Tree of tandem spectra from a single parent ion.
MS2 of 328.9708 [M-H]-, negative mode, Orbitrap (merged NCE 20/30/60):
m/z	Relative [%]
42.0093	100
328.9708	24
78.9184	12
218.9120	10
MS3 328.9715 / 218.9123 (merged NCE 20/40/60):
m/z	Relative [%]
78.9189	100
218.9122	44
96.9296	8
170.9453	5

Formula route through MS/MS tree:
C10H10BrN4O2S-, minus C4H6N4 gives C6H4BrO2S-
FORMULA	C10H11BrN4O2S
SMILES	O=S(=O)(c1ccc(Br)cc1)C(C)c1nnnn1C
